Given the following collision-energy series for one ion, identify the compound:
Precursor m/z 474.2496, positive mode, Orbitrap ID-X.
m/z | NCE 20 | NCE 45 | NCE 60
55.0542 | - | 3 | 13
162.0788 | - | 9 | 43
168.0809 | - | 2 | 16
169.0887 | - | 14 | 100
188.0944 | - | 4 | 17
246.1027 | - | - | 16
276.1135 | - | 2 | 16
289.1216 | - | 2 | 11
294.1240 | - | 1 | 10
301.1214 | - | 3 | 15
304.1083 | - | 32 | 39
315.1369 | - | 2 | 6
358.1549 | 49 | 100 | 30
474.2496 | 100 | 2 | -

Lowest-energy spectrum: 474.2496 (C27H32N5O3+) on top. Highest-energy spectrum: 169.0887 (C12H11N+) on top.
So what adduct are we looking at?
[M+H]+
Elemental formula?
C27H31N5O3
What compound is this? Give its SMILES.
COc1cc(C(=O)N2CCC(O)C(N)C2)cc2nc(-c3cc4ccccc4n3CC3CC3)n(C)c12
